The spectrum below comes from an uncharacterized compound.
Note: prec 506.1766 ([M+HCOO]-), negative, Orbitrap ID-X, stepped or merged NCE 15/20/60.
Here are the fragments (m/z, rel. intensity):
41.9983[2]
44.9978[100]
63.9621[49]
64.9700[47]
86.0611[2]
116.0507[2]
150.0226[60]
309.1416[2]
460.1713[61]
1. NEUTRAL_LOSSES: CH2O2 (formic acid from the adduct) to 460.1713
2. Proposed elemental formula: C23H28FN3O4S
3. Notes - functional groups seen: sulfonamide, urea, benzene ring, morpholine, pyrrolidine, aryl fluoride
4. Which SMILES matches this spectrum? O=C(NCc1ccccc1CS(=O)(=O)N1CCOCC1)N1CCCC1c1ccc(F)cc1
